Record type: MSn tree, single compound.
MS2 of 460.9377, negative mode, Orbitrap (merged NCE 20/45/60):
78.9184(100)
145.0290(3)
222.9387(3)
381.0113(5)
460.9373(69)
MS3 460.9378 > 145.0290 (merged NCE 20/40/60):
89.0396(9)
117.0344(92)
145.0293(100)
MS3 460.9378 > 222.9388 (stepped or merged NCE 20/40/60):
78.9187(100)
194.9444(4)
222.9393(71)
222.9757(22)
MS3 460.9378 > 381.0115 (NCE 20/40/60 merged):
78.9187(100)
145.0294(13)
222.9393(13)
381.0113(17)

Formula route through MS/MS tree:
C20H15Br2O3- -(C11H10Br2O)-> C9H5O2-
C20H15Br2O3- -(C11H11BrO)-> C9H4BrO2-
C20H15Br2O3- -(BrH)-> C20H14BrO3-
Q: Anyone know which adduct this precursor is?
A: [M-H]-
Q: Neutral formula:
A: C20H16Br2O3
Q: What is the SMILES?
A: C1(=Cc2ccc(O)c(Br)c2)CCCC(=Cc2ccc(O)c(Br)c2)C1=O
Q: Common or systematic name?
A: Histone Acetyltransferase Inhibitor II
